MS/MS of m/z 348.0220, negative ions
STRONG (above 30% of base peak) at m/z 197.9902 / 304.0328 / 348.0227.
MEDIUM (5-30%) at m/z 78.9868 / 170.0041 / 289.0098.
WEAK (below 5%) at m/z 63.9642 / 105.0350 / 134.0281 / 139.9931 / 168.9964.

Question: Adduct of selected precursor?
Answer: [M-H]-
Question: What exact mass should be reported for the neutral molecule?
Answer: 349.0290
Question: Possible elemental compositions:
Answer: C12H15NO7S2 (+0.8 ppm), C9H13F2NO9S (+3.9 ppm), C17H13Cl2NO3 (+5.8 ppm), C10H8N9O2PS (+9.6 ppm), C13H5F2N5O5 (+9.7 ppm); 119 CHNOPSFCl formulas within 10 ppm
Question: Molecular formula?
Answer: C12H15NO7S2
Question: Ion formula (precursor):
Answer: C12H14NO7S2-
Question: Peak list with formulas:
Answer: 304.0328 C11H14NO5S2-, 289.0098 C10H11NO5S2-, 197.9902 C4H8NO4S2-, 170.0041 C7H6O3S-, 78.9868 CH3O2S-
Question: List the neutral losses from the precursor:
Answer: CO2 (carbon dioxide) to 304.0328
Question: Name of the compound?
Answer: 4-[(1,1-dioxo-1lambda6-thiomorpholin-4-yl)sulfonyl]-3-methoxybenzoic acid
Question: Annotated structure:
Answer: COc1cc(C(=O)O)ccc1S(=O)(=O)N1CCS(=O)(=O)CC1
Question: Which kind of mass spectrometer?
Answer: Bruker timsTOF Pro 2
Question: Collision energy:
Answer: 20/40/60 eV combined
Question: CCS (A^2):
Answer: 179.2
